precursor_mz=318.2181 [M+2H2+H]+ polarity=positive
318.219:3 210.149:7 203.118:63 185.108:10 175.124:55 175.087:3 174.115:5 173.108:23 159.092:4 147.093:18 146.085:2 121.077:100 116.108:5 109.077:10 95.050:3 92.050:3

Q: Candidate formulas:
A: C12H29Cl2N5 (-1.5 ppm), C18H23N3O2 (+1.6 ppm), C16H28NO3P (-3.7 ppm), C10H28ClN7S (-6.4 ppm), C16H22F3N3 (+9.4 ppm); 26 CHNOPSFCl formulas within 10 ppm
Q: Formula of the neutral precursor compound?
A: C18H23N3O2
Q: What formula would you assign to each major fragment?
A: 203.118 C12H15N2O+, 185.108 C12H13N2+, 175.124 C11H15N2+, 174.115 C11H14N2+, 173.108 C11H13N2+, 147.093 C9H11N2+, 121.077 C7H9N2+, 109.077 C6H9N2+
Q: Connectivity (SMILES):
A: O=C(Cc1cccnc1)N1CCC2C(CCC(=O)N2C2CC2)C1
Q: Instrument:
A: Bruker timsTOF Pro 2
Q: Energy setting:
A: 40 eV
Q: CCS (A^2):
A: 180.4
